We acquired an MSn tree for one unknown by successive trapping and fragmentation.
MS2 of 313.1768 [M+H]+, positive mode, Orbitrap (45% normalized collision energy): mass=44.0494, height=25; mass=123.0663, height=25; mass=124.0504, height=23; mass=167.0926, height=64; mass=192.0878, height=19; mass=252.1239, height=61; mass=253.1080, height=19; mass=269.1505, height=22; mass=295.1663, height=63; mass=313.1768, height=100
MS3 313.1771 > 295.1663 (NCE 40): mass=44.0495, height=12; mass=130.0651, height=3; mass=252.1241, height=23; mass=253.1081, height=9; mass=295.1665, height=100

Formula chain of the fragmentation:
C16H21N6O+ -(H2O)-> C16H19N6+
Candidate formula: C16H20N6O. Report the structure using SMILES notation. Cc1cc(C)cc(Nc2nc(NCCO)c3cnn(C)c3n2)c1.
